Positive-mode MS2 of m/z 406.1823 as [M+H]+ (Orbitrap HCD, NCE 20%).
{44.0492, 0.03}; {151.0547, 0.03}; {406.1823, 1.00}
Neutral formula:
C22H25F2NO4
Structural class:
Organoheterocyclic compounds > Benzopyrans > 1-benzopyrans
Predicted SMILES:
OC(CNCC(O)C1CCc2cc(F)ccc2O1)C1CCc2cc(F)ccc2O1
Which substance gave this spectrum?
Levonebivolol
